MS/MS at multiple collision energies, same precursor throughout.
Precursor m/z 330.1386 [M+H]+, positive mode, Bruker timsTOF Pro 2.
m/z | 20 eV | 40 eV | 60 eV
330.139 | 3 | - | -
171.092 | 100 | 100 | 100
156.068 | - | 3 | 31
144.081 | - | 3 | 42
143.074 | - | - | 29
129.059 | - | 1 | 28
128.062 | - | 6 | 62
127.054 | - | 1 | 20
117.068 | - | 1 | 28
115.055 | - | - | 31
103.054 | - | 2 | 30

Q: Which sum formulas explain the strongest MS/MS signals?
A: 171.092 C11H11N2+, 156.068 C10H8N2+, 103.054 C8H7+
Q: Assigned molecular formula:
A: C16H19N5OS
Q: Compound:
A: 3-(2-methoxyethyl)-N-{[2-methyl-4-(1H-pyrazol-1-yl)phenyl]methyl}-1,2,4-thiadiazol-5-amine
Q: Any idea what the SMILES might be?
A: COCCc1nsc(NCc2ccc(-n3cccn3)cc2C)n1
